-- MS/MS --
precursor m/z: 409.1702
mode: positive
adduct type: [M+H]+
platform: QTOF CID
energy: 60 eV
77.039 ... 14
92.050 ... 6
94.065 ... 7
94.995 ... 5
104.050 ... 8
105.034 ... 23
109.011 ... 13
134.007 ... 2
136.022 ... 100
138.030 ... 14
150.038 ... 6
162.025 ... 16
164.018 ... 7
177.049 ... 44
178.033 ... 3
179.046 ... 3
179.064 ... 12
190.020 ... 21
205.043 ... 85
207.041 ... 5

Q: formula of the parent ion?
C22H25N4O2S+
Major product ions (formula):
205.043 C10H9N2OS+, 190.020 C9H6N2OS+, 179.064 C9H11N2S+, 177.049 C9H9N2S+, 162.025 C8H6N2S+, 105.034 C7H5O+, 104.050 C7H6N+, 77.039 C6H5+
Any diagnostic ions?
105.034 = benzoyl; 77.039 = phenyl
Formula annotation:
C22H24N4O2S
SMILES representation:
Cc1nc(-c2cc(C(=O)NC3CCN(C(=O)c4ccccc4)CC3)n(C)c2)cs1
Best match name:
N-(1-benzoylpiperidin-4-yl)-1-methyl-4-(2-methyl-1,3-thiazol-4-yl)-1H-pyrrole-2-carboxamide
